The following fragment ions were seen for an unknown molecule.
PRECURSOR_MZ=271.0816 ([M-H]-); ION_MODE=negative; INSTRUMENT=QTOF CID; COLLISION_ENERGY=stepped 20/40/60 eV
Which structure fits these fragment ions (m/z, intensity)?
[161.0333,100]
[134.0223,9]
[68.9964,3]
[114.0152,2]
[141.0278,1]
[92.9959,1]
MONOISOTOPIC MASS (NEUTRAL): 272.0885
Precursor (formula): C11H10F3N4O-
Note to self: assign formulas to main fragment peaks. 161.0333 C6H4F3N2-, 68.9964 CF3-
Deduce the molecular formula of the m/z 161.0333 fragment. C6H4F3N2-
Precursor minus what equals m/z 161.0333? C5H6N2O
Formula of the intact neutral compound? C11H11F3N4O
Rings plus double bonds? 7
Contained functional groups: nitrile, urea, pyridine, trifluoromethyl
2D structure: N#CCCCNC(=O)Nc1cc(C(F)(F)F)ccn1
